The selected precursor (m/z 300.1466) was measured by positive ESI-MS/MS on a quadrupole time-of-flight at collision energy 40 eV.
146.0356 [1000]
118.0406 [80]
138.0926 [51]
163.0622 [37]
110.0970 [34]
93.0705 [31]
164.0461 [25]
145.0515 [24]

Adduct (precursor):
[M+H]+
Formula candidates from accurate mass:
C12H26FNO2S2 (+1.4 ppm), C15H17N5O2 (+3.7 ppm), C10H23FN3O4P (-5.7 ppm), C10H15F2N9 (-8.4 ppm), C13H27Cl2NO2 (-8.6 ppm); 26 CHNOPSFCl formulas within 10 ppm
What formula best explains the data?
C15H17N5O2
In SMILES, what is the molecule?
O=C1CCC(NC(=O)c2cn3cccnc3n2)C(C2CC2)N1
